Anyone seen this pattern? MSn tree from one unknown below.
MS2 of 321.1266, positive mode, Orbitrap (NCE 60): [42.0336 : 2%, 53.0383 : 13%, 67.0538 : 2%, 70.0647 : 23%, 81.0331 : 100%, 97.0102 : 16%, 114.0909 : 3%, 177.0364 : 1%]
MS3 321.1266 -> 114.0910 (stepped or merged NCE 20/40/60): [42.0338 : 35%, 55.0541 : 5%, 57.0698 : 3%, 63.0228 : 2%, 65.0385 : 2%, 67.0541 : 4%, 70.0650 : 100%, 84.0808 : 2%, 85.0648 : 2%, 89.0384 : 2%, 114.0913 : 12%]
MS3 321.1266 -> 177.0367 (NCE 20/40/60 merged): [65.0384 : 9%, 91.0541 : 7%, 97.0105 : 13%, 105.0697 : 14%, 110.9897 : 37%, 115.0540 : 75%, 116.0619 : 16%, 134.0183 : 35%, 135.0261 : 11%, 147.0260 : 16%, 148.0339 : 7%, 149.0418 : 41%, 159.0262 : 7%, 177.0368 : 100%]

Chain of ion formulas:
C16H21N2O3S+ -(C10H9NO2S)-> C6H12NO+
adduct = [M+H]+
formula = C16H20N2O3S
smiles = O=C(NCc1cccs1)N(Cc1ccco1)C1CCOCC1
